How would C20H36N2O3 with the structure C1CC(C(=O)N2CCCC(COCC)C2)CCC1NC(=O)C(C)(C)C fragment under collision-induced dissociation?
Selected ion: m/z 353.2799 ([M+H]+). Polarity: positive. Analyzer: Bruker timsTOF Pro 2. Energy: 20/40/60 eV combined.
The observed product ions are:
79.055 (45), 81.071 (196), 98.097 (190), 102.092 (81), 126.092 (335), 144.139 (630), 182.154 (102), 210.149 (44), 251.212 (46), 252.197 (491), 353.281 (999)
Collision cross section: 196.4
